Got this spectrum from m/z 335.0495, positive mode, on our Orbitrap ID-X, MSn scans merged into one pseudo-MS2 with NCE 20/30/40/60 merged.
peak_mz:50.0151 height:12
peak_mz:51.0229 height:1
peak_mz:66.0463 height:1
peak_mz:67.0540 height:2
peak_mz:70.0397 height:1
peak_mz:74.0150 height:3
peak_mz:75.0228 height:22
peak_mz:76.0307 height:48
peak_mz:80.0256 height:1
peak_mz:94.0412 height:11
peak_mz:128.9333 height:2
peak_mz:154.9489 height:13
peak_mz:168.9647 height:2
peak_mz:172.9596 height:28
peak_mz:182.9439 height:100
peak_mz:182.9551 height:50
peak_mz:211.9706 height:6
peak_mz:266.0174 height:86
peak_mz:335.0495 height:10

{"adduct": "[M+H]+", "neutral_mass": "334.0429", "formula": "C14H15BrN4O", "smiles": "O=C(c1cccc(Br)c1)N1CCC(n2ccnn2)CC1"}
